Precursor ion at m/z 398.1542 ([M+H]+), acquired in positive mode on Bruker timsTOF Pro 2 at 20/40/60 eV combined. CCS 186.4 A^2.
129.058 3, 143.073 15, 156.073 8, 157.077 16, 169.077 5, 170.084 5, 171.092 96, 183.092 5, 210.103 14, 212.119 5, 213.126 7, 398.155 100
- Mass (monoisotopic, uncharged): 397.1460
- Neutral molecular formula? C21H23N3O3S
- Molecular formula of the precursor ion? C21H24N3O3S+
- Fragment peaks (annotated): 212.119 C13H14N3+, 210.103 C13H12N3+, 183.092 C12H11N2+, 171.092 C11H11N2+, 157.077 C10H9N2+
- Propose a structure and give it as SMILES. COCc1cccc(S(=O)(=O)N2CCN(c3cncc4ccccc34)CC2)c1
